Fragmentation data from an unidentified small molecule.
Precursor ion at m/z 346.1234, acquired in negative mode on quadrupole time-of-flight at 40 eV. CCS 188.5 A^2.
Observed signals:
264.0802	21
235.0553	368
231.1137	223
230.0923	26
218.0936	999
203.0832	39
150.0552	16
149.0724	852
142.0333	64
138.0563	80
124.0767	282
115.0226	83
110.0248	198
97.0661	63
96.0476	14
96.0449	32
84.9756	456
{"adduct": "[M-H]-", "precursor_ion": "C17H20N3O3S-", "formula": "C17H21N3O3S", "rdbe": "9", "smiles": "NC(=O)Cc1ccc(NC(=O)C2CSCN2C(=O)C2CCC2)cc1"}
